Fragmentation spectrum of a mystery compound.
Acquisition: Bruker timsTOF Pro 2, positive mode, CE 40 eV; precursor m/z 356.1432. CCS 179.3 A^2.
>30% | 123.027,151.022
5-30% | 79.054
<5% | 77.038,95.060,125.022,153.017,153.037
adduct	[M+H]+
formula	C19H21N3O2S
smiles	O=C(Nc1ccccn1)C1CCN(C(=O)c2sccc2C2CC2)CC1
